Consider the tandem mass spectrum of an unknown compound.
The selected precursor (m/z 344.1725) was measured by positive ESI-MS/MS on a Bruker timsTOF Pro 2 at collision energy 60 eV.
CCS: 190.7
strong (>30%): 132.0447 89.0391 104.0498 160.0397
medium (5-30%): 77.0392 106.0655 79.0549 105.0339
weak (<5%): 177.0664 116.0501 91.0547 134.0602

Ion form [M+H]+; neutral M computed as 344.1725 - 1.0073 = 343.1652.
For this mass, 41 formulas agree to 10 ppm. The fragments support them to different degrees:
C17H21N5O3 +2.3 ppm, 100%
C12H22ClN9O +4.8 ppm, 100%
C11H22N9O2P +5.3 ppm, 100%
Rather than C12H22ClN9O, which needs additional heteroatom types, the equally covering C17H21N5O3 is selected (+2.3 ppm, RDBE 10).
Assigned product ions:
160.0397 C9H6NO2+, loss of C8H16N4O
132.0447 C8H6NO+, loss of C9H16N4O2
106.0655 C7H8N+, loss of C10H14N4O3
104.0498 C7H6N+, loss of C10H16N4O3
89.0391 C7H5+, loss of C10H17N5O3
79.0549 C6H7+, loss of C11H15N5O3
77.0392 C6H5+, loss of C11H17N5O3; phenyl
Match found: C17H21N5O3 / Cc1noc(C2CCN(C(=O)c3ccc(CNC(N)=O)cc3)CC2)n1
